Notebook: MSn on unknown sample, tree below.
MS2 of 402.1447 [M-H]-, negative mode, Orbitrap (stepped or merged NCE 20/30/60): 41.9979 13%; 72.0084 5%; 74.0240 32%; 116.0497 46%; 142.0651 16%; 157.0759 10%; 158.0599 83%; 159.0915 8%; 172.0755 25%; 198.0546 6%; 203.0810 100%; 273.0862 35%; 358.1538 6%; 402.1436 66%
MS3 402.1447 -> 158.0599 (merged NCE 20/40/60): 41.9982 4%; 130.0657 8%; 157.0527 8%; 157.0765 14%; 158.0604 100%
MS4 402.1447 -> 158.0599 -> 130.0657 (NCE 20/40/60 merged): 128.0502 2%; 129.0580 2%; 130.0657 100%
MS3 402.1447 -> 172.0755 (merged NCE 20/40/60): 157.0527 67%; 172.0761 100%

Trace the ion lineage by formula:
C23H20N3O4- -(C12H10N2O3)-> C11H10NO-
FORMULA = C23H21N3O4
CLASS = Carboxylic acids and derivatives
SMILES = Cc1cc(=O)n(CC(=O)NC(Cc2c[nH]c3ccccc23)C(=O)O)c2ccccc12
